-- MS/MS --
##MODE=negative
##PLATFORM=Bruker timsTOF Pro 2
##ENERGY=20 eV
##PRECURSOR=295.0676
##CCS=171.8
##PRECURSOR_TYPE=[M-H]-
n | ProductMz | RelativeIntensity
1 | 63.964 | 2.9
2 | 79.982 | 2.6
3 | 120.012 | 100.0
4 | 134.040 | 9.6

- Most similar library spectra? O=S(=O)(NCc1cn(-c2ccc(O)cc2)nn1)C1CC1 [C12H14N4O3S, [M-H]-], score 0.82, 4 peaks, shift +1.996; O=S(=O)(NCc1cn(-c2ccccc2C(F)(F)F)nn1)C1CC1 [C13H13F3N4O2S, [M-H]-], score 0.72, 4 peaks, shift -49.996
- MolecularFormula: C12H13FN4O2S
- Looking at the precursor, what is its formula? C12H12FN4O2S-
- Formula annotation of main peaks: 120.012 C3H6NO2S-
- Best-matching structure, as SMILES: S(=O)(=O)(NCc1cn(-c2ccc(F)cc2)nn1)C1CC1
- Putative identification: N-{[1-(4-fluorophenyl)-1H-1,2,3-triazol-4-yl]methyl}cyclopropanesulfonamide
